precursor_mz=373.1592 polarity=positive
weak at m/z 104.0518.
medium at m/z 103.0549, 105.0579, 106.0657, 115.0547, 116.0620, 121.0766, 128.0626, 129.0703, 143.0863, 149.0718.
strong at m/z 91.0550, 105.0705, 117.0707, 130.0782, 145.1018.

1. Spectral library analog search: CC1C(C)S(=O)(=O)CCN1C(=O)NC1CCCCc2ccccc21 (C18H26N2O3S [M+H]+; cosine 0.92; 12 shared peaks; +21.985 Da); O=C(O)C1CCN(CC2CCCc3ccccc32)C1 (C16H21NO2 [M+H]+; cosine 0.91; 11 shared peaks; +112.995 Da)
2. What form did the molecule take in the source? [M+H]+
3. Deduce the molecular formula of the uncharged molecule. C20H24N2O3S
4. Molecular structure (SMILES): Cc1ccc(C(=O)NC2CC(C)(C)c3ccccc32)cc1NS(C)(=O)=O
5. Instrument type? Bruker timsTOF Pro 2
6. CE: 60 eV
7. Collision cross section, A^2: 194.4
